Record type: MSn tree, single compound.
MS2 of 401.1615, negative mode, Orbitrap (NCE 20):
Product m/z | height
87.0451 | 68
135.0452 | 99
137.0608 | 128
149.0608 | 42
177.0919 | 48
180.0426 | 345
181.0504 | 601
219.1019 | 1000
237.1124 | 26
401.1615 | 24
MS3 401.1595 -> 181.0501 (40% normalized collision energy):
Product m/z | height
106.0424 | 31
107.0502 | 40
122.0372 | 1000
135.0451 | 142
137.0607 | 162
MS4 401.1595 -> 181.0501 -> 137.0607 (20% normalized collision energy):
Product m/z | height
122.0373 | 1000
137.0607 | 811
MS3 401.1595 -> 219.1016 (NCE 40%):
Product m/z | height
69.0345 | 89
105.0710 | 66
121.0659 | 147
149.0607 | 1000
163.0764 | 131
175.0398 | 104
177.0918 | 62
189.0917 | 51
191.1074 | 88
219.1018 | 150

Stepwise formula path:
C22H25O7- -(C13H16O3)-> C9H9O4- -(CO2)-> C8H9O2-
C22H25O7- -(C9H10O4)-> C13H15O3-
{"adduct": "[M-H]-", "formula": "C22H26O7", "smiles": "C1C2=C(COC(CCC)=C2)C(=O)C(C)(OC(=O)c2c(C)cc(OC)cc2O)C1O"}
